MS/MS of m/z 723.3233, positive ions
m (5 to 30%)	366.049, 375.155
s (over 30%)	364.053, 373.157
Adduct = [2M+Na]+
Formula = C18H26N2O3S
Instrument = Bruker timsTOF Pro 2
Collision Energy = 20 eV
Ccs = 261.5
